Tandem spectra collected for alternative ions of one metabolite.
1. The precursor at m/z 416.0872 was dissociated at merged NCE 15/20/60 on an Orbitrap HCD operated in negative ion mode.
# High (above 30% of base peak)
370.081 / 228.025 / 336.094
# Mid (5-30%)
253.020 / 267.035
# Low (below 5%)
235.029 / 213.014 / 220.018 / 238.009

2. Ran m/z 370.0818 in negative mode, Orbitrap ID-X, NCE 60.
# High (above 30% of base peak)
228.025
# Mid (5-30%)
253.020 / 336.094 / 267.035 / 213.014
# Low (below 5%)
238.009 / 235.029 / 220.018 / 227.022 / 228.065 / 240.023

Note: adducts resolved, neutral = 371.0890 from 416.0872 as [M+HCOO]-; 371.0891 from 370.0818 as [M-H]-.
1. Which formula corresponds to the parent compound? C14H15F6N3S
2. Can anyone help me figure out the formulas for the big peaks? from the [M-H]- precursor, 228.025 C8H4F6N-, 213.014 C8H3F6-
3. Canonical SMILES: FC(F)(F)c1cc(NC(=S)NCC2CCCN2)cc(C(F)(F)F)c1
